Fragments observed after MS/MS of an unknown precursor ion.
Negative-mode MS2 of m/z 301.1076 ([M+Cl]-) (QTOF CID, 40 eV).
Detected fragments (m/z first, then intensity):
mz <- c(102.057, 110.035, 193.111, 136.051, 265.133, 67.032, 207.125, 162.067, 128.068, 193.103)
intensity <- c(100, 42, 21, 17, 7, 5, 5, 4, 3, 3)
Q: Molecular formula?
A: C12H18N4O3
Q: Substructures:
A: carboxylic acid, amide, tertiary amine, pyrazole
Q: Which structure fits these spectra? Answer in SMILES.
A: CCN(CC(=O)O)C1CC(NC(=O)c2ccn[nH]2)C1
Q: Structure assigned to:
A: 2-{ethyl[3-(1H-pyrazole-5-amido)cyclobutyl]amino}acetic acid
